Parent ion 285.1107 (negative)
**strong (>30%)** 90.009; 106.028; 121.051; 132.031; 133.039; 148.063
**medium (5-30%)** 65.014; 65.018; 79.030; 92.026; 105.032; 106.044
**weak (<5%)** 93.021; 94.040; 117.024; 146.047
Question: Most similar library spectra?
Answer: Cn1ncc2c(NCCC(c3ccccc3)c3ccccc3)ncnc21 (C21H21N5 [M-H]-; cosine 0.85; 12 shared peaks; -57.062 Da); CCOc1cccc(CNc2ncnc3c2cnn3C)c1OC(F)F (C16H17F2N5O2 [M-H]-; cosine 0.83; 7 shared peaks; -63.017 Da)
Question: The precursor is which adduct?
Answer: [M-H]-
Question: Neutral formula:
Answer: C13H14N6O2
Question: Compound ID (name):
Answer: N-[2-({1-methyl-1H-pyrazolo[3,4-d]pyrimidin-4-yl}amino)ethyl]furan-2-carboxamide
Question: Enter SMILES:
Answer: Cn1ncc2c(NCCNC(=O)c3ccco3)ncnc21
Question: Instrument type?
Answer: Bruker timsTOF Pro 2
Question: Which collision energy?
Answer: 60 eV
Question: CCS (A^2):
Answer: 166.9
